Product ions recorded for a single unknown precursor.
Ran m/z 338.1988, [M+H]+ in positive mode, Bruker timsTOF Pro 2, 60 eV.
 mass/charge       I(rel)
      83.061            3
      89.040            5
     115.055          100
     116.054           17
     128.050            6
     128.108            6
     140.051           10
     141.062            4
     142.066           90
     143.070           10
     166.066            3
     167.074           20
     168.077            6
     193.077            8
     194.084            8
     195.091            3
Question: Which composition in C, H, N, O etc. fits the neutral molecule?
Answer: C19H23N5O
Question: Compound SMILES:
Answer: CC1CN(Cc2cn(Cc3cnc4ccccc4c3)nn2)CC(C)O1
